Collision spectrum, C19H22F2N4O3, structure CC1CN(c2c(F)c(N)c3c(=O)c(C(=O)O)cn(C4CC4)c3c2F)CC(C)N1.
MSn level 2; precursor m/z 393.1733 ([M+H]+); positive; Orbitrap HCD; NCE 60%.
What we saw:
(58.065,0.52)(C3H8N+) (84.081,0.27)(C5H10N+) (211.074,0.12) (216.057,0.13) (224.076,0.16)(C11H10F2N2O+) (230.073,1.00)(C12H9FN3O+) (231.080,0.30) (251.086,0.64)
